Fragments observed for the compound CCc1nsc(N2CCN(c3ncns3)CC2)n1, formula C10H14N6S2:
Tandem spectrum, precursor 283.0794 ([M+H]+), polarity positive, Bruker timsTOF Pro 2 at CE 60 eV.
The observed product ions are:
big peaks, above 30% of base peak:
143.969; 128.030; 127.033; 111.997; 101.017; 100.022; 88.022; 74.006
mid-size peaks, 5-30%:
154.043; 137.083; 116.958; 114.013; 96.056; 95.060; 84.986; 78.034; 71.990; 69.045; 68.049
Ion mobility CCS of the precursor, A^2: 164.0
